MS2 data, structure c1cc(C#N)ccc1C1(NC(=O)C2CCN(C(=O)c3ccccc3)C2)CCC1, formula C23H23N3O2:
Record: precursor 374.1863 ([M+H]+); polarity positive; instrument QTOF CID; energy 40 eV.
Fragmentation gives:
# m/z (Th) | Relative intensity
77.0386 | 18
105.0338 | 100
116.0500 | 4
128.0499 | 4
128.0622 | 3
129.0704 | 17
156.0815 | 19
202.0871 | 2
219.1132 | 3
